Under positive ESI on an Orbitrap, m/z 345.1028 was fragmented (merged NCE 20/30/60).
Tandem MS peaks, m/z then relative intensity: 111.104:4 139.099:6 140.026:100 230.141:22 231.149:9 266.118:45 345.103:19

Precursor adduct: [M+H]+
Neutral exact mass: 344.0961
Parent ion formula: C15H22ClN2O3S+
Fragment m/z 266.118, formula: C14H19ClN2O+
Neutral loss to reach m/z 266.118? CH3O2S
Assigned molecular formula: C15H21ClN2O3S
Proposed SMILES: CC1CCN(C(=O)CN(c2ccccc2Cl)S(C)(=O)=O)CC1
